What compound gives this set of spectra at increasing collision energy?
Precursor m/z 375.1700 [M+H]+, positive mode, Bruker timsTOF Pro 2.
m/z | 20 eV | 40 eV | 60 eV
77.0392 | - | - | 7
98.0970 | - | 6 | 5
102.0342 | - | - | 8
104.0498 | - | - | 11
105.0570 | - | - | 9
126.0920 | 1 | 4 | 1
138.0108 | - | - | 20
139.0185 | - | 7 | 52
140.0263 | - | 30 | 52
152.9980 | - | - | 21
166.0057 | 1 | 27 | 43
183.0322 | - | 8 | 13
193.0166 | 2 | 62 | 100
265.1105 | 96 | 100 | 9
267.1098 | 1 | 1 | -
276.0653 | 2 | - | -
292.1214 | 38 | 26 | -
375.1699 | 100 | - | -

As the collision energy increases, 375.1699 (C18H24ClN6O+) gives way to 193.0166 (C9H6ClN2O+) as the dominant ion.
fragments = 265.1105 C14H18ClN2O+; 193.0166 C9H6ClN2O+; 183.0322 C8H8ClN2O+; 166.0057 C8H5ClNO+; 140.0263 C7H7ClN+; 138.0108 C7H5ClN+; 104.0498 C7H6N+
formula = C18H23ClN6O
smiles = CC1CCCCN1C(=O)c1ccc(NCc2nnnn2C2CC2)cc1Cl
name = 3-chloro-N-[(1-cyclopropyl-1H-1,2,3,4-tetrazol-5-yl)methyl]-4-(2-methylpiperidine-1-carbonyl)aniline
